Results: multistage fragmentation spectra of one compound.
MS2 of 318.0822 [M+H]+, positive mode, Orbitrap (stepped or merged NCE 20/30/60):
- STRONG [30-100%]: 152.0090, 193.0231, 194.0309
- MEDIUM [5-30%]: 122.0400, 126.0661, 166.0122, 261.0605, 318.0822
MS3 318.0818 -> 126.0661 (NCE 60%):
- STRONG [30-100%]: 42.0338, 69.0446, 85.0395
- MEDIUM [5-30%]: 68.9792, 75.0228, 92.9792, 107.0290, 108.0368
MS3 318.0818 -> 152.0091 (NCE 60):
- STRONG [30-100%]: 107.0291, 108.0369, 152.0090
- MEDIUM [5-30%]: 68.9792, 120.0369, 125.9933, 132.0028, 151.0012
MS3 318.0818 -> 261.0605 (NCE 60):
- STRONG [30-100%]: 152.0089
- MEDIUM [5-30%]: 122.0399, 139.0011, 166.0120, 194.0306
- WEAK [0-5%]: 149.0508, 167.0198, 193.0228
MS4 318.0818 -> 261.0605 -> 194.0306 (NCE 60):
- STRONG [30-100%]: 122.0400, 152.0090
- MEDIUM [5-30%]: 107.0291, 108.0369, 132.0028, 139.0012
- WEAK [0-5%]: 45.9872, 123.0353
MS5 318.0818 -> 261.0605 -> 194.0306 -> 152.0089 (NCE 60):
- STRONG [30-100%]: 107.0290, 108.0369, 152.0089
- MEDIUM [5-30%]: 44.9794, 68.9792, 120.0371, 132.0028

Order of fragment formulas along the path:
C14H13FN5OS+ -(C9H5FN2S)-> C5H8N3O+
formula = C14H12FN5OS
smiles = CC(=NNc1nc(-c2ccc(F)cc2)cs1)c1nonc1C
